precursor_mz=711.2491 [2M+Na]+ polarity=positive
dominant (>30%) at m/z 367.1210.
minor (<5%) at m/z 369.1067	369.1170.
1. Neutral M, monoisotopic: 344.1307
2. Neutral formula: C17H20N4O2S
3. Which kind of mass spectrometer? Bruker timsTOF Pro 2
4. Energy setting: 20 eV
5. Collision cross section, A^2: 270.5
